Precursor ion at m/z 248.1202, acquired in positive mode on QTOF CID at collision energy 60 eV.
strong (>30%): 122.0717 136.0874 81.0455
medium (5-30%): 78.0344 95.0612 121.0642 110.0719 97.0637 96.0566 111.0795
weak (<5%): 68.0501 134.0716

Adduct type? [M+H]+
Computed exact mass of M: 247.1121
Molecular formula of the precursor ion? C13H15FN3O+
Assign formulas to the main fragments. 136.0874 C7H10N3+; 134.0716 C7H8N3+; 122.0717 C6H8N3+
Fragment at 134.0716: C7H8N3+
Seeing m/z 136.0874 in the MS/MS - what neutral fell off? C6H5FO
Elemental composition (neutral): C13H14FN3O
DBE: 8
Substructure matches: benzene ring, aryl fluoride
Molecular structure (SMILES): c1cc(F)cc(OCc2nnc(C3CC3)n2C)c1
Best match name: 3-cyclopropyl-5-[(3-fluorophenoxy)methyl]-4-methyl-4H-1,2,4-triazole
